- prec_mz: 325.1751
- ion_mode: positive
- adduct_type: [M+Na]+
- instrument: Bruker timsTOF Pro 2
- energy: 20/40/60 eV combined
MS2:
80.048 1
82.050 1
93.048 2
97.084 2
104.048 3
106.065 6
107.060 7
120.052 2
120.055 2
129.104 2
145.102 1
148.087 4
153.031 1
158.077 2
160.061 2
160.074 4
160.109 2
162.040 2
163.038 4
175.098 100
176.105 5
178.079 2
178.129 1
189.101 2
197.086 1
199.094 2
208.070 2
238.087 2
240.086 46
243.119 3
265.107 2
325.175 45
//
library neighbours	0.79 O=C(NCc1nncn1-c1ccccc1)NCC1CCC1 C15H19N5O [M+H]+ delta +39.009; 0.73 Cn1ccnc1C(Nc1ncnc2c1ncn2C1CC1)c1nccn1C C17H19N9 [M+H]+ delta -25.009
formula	C15H22N6O
name	N-[bis(1-methyl-1H-imidazol-2-yl)methyl]piperidine-1-carboxamide
smiles	c1cn(C)c(C(NC(=O)N2CCCCC2)c2nccn2C)n1
